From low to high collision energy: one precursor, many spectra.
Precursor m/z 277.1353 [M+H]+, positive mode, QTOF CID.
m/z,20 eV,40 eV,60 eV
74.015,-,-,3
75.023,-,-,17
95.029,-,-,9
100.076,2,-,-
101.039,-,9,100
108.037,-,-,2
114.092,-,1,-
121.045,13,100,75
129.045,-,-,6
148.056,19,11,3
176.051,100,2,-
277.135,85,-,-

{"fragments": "176.051 C10H7FNO+; 148.056 C9H7FN+; 75.023 C6H3+", "formula": "C15H17FN2O2", "smiles": "CC1COCCN1Cc1coc(-c2ccc(F)cc2)n1"}
